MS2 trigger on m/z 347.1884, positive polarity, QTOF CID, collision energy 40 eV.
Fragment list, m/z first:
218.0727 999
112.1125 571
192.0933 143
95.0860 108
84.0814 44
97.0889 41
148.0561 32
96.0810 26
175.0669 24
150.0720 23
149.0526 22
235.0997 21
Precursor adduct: [M+H]+. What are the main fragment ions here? 218.0727 C11H9FN3O+; 192.0933 C10H11FN3+; 112.1125 C7H14N+. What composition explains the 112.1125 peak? C7H14N+. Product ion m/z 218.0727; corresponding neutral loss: C7H15NO. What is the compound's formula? C18H23FN4O2. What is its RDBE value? 9. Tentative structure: Cc1cc(NC(=O)N2CCCC2C(C)(C)O)nn1-c1cccc(F)c1.
